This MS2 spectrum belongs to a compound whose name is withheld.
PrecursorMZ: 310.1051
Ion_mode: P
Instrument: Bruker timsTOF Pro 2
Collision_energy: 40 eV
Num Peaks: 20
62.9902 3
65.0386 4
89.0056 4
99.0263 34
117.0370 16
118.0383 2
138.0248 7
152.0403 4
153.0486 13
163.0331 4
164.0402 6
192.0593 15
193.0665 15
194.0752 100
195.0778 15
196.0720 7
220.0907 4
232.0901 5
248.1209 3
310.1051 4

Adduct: [M+H]+
Formula: C14H19N3OS2
Smiles: S1(=O)CCC(N(C)c2nc(C)nc3scc(C)c23)CC1
